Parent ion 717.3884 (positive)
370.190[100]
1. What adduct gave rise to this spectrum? [2M+Na]+
2. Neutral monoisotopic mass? 347.1998
3. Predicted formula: C22H25N3O
4. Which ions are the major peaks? 370.190 C22H25N3NaO+
5. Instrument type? Bruker timsTOF Pro 2
6. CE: 20/40/60 eV combined
7. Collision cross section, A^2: 254.3
